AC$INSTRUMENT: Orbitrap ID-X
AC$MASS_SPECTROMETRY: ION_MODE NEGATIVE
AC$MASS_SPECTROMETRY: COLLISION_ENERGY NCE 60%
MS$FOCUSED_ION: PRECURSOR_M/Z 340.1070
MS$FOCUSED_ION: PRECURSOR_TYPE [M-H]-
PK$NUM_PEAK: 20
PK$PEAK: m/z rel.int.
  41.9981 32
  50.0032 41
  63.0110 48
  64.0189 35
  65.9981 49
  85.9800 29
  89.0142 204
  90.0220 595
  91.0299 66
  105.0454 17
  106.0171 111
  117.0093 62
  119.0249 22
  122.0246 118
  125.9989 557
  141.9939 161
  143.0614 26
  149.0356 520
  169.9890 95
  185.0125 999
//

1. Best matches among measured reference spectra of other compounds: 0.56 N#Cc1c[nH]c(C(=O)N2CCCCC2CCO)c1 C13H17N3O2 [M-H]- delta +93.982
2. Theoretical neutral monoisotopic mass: 341.1142
3. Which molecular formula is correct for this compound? C15H20ClN3O4
4. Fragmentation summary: 185.0125 C7H6ClN2O2-; 149.0356 C7H5N2O2-; 125.9989 C5H3ClN2-; 90.0220 C5H2N2-; 89.0142 C5HN2-
5. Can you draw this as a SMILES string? COC(=O)c1ncc(NC(=O)NCC2CCCC(C)O2)cc1Cl
